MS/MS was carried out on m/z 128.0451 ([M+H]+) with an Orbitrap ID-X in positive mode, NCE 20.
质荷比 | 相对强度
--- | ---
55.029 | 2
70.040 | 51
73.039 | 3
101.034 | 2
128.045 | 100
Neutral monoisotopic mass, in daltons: 127.0382
Formulas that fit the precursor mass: C4H5N3O2 (-2.8 ppm)
State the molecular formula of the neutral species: C4H5N3O2
Parent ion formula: C4H6N3O2+
Main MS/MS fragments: 70.040 C2H4N3+
Name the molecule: Azole-TP 1,2,4 triazole acetic acid
Structural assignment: c1ncnn1CC(=O)O
